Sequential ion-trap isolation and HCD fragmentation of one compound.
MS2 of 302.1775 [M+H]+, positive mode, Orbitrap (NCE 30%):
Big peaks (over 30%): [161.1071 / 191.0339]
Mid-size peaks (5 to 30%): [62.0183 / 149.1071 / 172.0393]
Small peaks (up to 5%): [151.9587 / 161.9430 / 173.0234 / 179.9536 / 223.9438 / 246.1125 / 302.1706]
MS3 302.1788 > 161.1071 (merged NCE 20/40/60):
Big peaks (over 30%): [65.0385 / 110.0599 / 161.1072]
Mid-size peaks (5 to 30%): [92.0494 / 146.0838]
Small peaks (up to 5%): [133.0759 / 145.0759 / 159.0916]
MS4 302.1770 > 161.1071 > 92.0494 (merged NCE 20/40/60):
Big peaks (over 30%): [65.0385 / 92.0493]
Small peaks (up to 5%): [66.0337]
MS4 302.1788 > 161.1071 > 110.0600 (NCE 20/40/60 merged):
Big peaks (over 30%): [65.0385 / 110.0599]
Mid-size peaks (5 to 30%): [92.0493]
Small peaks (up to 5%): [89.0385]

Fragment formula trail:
C16H21FN5+ -(C6H8FN3)-> C10H13N2+ -(C4H7N)-> C6H6N+
FORMULA	C16H20FN5
SMILES	CCc1ncnc(NCc2cccnc2N2CCCC2)c1F
